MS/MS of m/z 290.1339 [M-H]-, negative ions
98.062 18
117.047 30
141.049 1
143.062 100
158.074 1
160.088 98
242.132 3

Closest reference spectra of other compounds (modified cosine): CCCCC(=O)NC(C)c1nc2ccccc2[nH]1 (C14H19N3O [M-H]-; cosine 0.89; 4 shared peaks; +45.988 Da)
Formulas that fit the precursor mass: C15H21N3OS (+2.2 ppm), C10H16F3N7 (-2.6 ppm), C10H21F4N3S (+6.7 ppm); 22 CHNOPSFCl formulas within 10 ppm
So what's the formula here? C15H21N3OS
Functional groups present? amide; thioether; benzene ring; imidazole
Structure, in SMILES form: CCC(CC(=O)NC(C)c1nc2ccccc2[nH]1)SC
What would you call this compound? N-[(1S)-1-(1H-1,3-benzodiazol-2-yl)ethyl]-3-(methylsulfanyl)pentanamide
Instrument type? Bruker timsTOF Pro 2
Which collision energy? 40 eV
CCS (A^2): 175.6
